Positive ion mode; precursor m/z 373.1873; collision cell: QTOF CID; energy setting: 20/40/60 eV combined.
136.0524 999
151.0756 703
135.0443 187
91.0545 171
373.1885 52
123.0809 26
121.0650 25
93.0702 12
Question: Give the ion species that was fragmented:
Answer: [M+H]+
Question: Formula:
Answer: C19H24N4O4
Question: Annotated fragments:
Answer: 151.0756 C9H11O2+, 136.0524 C6H6N3O+, 135.0443 C8H7O2+, 91.0545 C7H7+
Question: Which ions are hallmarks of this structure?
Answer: 91.0545 = benzyl/tropylium
Question: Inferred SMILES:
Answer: CCN1CC(C(=O)Nc2ccnn2Cc2cccc(OC)c2OC)CC1=O
